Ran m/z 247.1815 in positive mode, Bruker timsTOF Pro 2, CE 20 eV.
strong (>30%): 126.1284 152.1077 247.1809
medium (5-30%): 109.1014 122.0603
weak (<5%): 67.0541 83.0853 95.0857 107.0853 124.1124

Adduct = [M+H]+
Formula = C15H22N2O
Smiles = Cc1cc(C)c(C(=O)N2CC3CCCCC3C2)[nH]1
